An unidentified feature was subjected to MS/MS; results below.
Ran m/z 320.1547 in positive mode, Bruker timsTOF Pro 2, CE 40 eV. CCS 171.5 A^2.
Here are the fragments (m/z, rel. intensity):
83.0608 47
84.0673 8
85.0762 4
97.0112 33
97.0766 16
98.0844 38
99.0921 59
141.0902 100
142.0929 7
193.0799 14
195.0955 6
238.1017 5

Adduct [M+H]+ -> M = 320.1547 - 1.0073 = 319.1474 Da
Formula: C15H21N5OS, +2.3 ppm, RDBE 8 (one of 32 candidates at 10 ppm).
The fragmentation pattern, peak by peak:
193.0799 C10H13N2S+, loss of C5H9N3O
141.0902 C6H11N3O+, loss of C9H11N2S
99.0921 C5H11N2+, loss of C10H11N3OS
98.0844 C5H10N2+, loss of C10H12N3OS
97.0766 C5H9N2+, loss of C10H13N3OS
97.0112 C5H5S+, loss of C10H17N5O
83.0608 C4H7N2+, loss of C11H15N3OS
Substructure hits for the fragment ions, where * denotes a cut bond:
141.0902 *NC(=O)N1CCN(C)C(*)C1
99.0921 *C1CN(*)CCN1C
98.0844 *C1CN(*)CCN1C
97.0766 *C1CN(*)CCN1C
Output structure C1(c2nccn2C)CN(C(=O)NCc2ccsc2)CCN1C, formula C15H21N5OS.
